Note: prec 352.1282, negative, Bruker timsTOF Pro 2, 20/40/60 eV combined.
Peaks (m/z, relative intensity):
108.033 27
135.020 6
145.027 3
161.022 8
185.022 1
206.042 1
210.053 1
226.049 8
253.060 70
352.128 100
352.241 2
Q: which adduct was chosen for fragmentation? [M-H]-
Elemental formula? C17H18F3N3O2
Elucidated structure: CC(N)C(C)C(=O)Nc1ccc(Oc2ccc(C(F)(F)F)cc2)nc1
